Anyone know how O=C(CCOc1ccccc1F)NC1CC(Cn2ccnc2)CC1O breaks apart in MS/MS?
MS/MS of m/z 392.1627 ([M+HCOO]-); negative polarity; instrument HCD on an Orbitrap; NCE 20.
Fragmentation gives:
**mid-size peaks** 44.998, 234.124, 346.157
**big peaks** 111.025
